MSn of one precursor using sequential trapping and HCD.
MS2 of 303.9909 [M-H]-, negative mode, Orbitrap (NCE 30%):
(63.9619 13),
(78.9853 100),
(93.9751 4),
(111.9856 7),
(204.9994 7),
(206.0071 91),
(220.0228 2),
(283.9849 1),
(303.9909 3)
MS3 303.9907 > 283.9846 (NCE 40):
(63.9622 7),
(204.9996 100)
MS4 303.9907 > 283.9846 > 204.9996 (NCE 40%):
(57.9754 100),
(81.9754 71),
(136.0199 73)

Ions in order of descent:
C11H8F2NO3S2- -(FH)-> C11H7FNO3S2- -(CH3O2S)-> C10H4FNOS-
1. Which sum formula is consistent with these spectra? C11H9F2NO3S2
2. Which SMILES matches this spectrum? CS(=O)(=O)Nc1sccc1Oc1ccc(F)cc1F
